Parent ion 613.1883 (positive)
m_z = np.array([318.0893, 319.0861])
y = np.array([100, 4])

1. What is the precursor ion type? [2M+Na]+
2. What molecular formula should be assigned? C13H17N3O3S
3. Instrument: Bruker timsTOF Pro 2
4. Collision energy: 40 eV
5. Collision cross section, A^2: 220.1
